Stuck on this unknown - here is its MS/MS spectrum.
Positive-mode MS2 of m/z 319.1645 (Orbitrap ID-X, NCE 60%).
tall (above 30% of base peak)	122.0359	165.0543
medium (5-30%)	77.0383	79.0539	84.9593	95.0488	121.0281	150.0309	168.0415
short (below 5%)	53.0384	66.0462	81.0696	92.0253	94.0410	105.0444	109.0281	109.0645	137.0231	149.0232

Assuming [M+H]+, subtracting the adduct gives 319.1645 - 1.0073 = 318.1572 Da for the neutral.
Candidates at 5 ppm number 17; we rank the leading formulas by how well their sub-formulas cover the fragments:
C17H22N2O4 -2.3 ppm, 97%
C11H23N6O3P +0.9 ppm, 93%
C10H19FN8O3 +2.5 ppm, 93%
C12H23ClN6O2 +0.4 ppm, 86%
C8H24FN6O4P -2.7 ppm, 74%
Fragments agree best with C17H22N2O4, which has 8 rings plus double bonds and a -2.3 ppm error.
Main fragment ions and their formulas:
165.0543 C9H9O3+, loss of C8H14N2O
150.0309 C8H6O3+, loss of C9H17N2O
122.0359 C7H6O2+, loss of C10H17N2O2
121.0281 C7H5O2+, loss of C10H18N2O2
109.0645 C7H9O+, loss of C10H14N2O3
105.0444 C6H5N2+, loss of C11H18O4
95.0488 C6H7O+, loss of C11H16N2O3
79.0539 C6H7+, loss of C11H16N2O4
77.0383 C6H5+, loss of C11H18N2O4; phenyl
Matched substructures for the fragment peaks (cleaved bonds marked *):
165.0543 *C(=O)c1cccc(OC)c1OC
Structure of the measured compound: 8-(2,3-dimethoxybenzoyl)-2,8-diazaspiro[4.5]decan-3-one, C17H22N2O4, COc1cccc(C(=O)N2CCC3(CC2)CNC(=O)C3)c1OC.
